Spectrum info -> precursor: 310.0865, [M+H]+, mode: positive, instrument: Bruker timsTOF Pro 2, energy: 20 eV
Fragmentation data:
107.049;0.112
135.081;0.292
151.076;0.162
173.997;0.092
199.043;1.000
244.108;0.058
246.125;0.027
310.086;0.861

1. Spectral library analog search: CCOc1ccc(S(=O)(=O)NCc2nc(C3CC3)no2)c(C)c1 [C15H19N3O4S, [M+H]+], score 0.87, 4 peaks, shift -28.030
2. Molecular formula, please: C13H15N3O4S
3. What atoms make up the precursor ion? C13H16N3O4S+
4. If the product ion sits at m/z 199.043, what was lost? C4H5N3O
5. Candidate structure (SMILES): CCOc1ccc(S(=O)(=O)Nc2ccc(O)nn2)c(C)c1
